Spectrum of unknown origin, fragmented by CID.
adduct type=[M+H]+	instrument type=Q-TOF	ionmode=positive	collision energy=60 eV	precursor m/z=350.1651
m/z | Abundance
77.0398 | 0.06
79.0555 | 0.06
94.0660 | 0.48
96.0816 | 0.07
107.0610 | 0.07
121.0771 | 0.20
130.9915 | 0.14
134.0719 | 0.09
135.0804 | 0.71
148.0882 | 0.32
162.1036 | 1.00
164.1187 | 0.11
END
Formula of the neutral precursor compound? C16H23N5O2S. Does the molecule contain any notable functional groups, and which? aniline nitrogen, sulfonamide, imidazole, pyrimidine. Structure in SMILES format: Cc1nc(NS(=O)(=O)c2cn(CC(C)C)cn2)nc2c1CCCC2.
